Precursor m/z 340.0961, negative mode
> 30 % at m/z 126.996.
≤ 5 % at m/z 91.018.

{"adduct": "[M-H]-", "candidate_formulas": "C15H12FN7O2 (-0.8 ppm), C16H20ClNO5 (+1.1 ppm), C8H18F3N3O8 (-3.6 ppm), C10H15N9O3S (+4.5 ppm), C15H17F2N3O2S (+7.1 ppm); 75 CHNOPSFCl formulas within 10 ppm", "formula": "C16H20ClNO5", "smiles": "C(CN(C(=O)COc1ccccc1Cl)C1CCOCC1)C(=O)O", "name": "3-[2-(2-chlorophenoxy)-N-(oxan-4-yl)acetamido]propanoic acid", "instrument": "Bruker timsTOF Pro 2", "collision_energy": "60 eV", "ccs": "181.8"}
